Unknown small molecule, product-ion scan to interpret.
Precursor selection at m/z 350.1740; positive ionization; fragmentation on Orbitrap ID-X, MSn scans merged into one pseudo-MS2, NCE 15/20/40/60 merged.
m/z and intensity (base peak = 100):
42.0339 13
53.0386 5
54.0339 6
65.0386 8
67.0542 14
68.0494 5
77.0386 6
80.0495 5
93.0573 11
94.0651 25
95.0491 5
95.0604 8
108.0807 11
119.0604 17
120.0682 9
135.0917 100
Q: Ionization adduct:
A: [M+H]+
Q: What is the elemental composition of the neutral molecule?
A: C17H24ClN5O
Q: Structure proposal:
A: Cn1cc(CNC2CC(Cn3cc(Cl)cn3)CC2O)c(C2CC2)n1
